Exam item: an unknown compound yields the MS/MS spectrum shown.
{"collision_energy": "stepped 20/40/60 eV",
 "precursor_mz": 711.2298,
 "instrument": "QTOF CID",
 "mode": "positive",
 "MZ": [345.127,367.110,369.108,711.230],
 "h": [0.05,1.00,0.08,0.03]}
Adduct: [2M+Na]+
Formula: C18H20N2O3S
Name: 3,5-dimethyl-1-[(6-propoxynaphthalen-2-yl)sulfonyl]-1H-pyrazole
Smiles: CCCOc1ccc2cc(S(=O)(=O)n3nc(C)cc3C)ccc2c1
